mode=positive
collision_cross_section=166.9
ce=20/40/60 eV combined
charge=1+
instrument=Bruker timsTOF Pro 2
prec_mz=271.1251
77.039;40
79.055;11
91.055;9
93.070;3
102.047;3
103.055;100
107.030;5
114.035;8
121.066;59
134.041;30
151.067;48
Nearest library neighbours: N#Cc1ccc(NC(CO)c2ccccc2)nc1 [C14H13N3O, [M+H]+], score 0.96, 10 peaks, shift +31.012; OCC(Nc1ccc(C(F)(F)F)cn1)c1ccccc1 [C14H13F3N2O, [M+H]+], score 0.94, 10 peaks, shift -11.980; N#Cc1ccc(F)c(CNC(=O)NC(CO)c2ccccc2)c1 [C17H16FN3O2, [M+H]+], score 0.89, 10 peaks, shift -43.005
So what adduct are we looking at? [M+H]+
Predicted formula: C16H15FN2O
Fragment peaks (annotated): 151.067 C8H8FN2+; 134.041 C8H5FN+; 121.066 C8H9O+; 107.030 C7H4F+; 79.055 C6H7+
Compute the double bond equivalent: 10
Enter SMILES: c1(F)ccc(CNC(CO)c2ccccc2)cc1C#N
